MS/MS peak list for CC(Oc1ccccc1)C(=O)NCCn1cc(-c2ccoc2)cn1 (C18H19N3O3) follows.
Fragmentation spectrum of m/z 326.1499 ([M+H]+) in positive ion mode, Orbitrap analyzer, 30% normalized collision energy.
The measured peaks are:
Ion m/z | 44.0493 | 98.0597 | 99.0674 | 121.0644 | 192.1018 | 326.1506
abundance | 0.03 | 0.03 | 0.34 | 0.15 | 1.00 | 0.03
ion | C2H6N+ | C5H8NO+ | C5H9NO+ | C8H9O+ | C11H14NO2+ | C18H20N3O3+
